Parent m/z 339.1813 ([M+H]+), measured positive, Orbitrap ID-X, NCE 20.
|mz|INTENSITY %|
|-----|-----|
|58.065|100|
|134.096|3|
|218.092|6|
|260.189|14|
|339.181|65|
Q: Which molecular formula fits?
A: C19H22N4O2
Q: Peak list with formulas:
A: 218.092 C11H12N3O2+, 58.065 C3H8N+
Q: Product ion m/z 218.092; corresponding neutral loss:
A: C8H11N
Q: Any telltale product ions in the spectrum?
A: 58.065 = dimethyliminium
Q: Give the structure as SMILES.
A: C(c1noc2ccc(NC(=O)NCCc3ccccc3)cc12)N(C)C
